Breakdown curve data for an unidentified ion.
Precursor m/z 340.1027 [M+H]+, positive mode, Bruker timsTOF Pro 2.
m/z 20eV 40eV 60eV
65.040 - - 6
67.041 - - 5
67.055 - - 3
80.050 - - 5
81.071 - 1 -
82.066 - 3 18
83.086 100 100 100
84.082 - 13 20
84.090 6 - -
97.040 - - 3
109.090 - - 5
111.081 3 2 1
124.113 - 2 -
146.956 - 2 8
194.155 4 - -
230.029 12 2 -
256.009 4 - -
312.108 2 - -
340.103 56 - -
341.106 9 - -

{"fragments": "230.029 C8H13BrN3+; 84.082 C5H10N+; 83.086 C6H11+; 82.066 C5H8N+", "formula": "C15H22BrN3O", "smiles": "C=CC(C)(CC)C(=O)N1CCC(n2cc(Br)cn2)CC1", "name": "1-[4-(4-bromo-1H-pyrazol-1-yl)piperidin-1-yl]-2-ethyl-2-methylbut-3-en-1-one"}
